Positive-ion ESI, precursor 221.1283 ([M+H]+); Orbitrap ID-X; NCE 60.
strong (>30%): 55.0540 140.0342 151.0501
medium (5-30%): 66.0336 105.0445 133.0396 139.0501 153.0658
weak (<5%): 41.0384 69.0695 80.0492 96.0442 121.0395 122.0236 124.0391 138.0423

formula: C12H16N2O2
smiles: CCC1CCCN1c1cc(C(=O)O)ccn1
name: 2-(2-ethylpyrrolidin-1-yl)pyridine-4-carboxylic acid
